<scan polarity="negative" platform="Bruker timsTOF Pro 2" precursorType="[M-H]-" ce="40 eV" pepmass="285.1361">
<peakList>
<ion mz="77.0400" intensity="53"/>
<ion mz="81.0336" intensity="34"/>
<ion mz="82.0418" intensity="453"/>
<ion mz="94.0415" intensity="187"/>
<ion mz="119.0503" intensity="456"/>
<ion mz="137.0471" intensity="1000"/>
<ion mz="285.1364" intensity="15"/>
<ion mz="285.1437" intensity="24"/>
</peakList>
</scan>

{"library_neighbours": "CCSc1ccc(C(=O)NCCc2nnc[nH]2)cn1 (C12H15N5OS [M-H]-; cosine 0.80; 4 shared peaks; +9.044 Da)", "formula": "C15H18N4O2", "smiles": "O=C(NCCc1ncn[nH]1)C1(c2ccccc2)CCCO1"}
